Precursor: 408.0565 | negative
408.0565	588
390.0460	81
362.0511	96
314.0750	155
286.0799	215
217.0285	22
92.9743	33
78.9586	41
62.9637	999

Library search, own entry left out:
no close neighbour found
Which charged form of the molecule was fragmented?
[M-H]-
Molecule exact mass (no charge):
409.0651
Candidate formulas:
C11H16FN7O5S2 (-0.1 ppm), C13H17ClF5N3O2S (-3.0 ppm), C14H15F3N3O6P (-3.1 ppm); 113 CHNOPSFCl formulas within 5 ppm
Neutral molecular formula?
C14H15F3N3O6P
Note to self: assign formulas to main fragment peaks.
390.0460 C14H12F3N3O5P-; 362.0511 C13H12F3N3O4P-; 314.0750 C13H11F3N3O3-; 286.0799 C12H11F3N3O2-; 62.9637 O2P-
Which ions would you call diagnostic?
78.9586 = metaphosphate
Q: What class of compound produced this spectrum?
Benzodiazines
Any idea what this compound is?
Fanapanel
Connectivity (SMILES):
O=c1[nH]c2cc(C(F)(F)F)c(N3CCOCC3)cc2n(CP(=O)(O)O)c1=O
Which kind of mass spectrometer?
Orbitrap ID-X, MSn scans merged into one pseudo-MS2
CE:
NCE 20/40/45/60 merged
